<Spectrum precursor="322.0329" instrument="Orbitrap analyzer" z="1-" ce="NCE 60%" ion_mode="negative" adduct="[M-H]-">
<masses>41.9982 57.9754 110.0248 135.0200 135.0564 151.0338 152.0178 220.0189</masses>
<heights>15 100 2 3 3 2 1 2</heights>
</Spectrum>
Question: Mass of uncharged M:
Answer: 323.0398
Question: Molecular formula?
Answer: C13H13N3O3S2
Question: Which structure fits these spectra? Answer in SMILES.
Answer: C(N)(=O)c1c(NC(=S)NC(=O)c2ccco2)sc(C)c1C
